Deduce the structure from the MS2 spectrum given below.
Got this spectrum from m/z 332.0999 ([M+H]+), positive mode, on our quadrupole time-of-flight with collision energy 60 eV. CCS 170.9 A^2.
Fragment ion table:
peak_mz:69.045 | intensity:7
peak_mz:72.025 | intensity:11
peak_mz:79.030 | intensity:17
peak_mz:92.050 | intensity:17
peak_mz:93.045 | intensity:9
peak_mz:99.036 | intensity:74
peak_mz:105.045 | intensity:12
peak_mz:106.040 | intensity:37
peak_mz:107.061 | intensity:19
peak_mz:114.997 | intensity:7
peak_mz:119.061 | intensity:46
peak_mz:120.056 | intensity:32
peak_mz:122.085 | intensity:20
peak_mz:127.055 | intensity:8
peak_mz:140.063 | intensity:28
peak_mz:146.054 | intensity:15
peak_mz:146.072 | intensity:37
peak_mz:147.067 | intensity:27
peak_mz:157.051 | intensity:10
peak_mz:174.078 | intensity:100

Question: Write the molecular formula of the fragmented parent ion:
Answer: C12H16F2N5O2S+
Question: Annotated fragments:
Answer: 119.061 C7H7N2+; 106.040 C5H4N3+; 99.036 C4H4FN2+
Question: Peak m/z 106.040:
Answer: C5H4N3+
Question: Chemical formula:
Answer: C12H15F2N5O2S
Question: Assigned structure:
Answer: Cn1cc(NS(=O)(=O)c2cnn(C3CCC3)c2)c(C(F)F)n1
